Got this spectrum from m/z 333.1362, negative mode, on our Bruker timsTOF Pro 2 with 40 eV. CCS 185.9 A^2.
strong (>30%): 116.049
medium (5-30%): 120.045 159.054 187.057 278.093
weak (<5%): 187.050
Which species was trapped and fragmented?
[M-H]-
What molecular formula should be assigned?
C19H18N4O2
What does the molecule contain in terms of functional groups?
amide, benzene ring, pyrazole
Structural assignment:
CC(NC(=O)c1ccc(C(N)=O)cc1)c1ccccc1-n1cccn1
